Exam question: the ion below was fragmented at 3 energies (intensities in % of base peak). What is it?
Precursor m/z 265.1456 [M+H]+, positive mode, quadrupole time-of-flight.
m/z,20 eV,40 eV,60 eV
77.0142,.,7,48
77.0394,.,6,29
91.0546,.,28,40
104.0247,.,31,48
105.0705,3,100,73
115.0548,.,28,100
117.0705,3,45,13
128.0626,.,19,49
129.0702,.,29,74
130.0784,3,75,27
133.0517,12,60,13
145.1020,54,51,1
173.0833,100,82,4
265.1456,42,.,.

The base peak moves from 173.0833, C9H9N4+, at the lowest energy to 115.0548, C9H7+, at the highest.
Fragments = 173.0833 C9H9N4+, 145.1020 C11H13+, 133.0517 C6H5N4+, 130.0784 C10H10+, 129.0702 C10H9+, 128.0626 C10H8+, 117.0705 C9H9+, 115.0548 C9H7+
Formula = C16H16N4
Smiles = Cc1ccccc1C1CCCN1c1cnc(C#N)cn1
Name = 5-[2-(2-methylphenyl)pyrrolidin-1-yl]pyrazine-2-carbonitrile
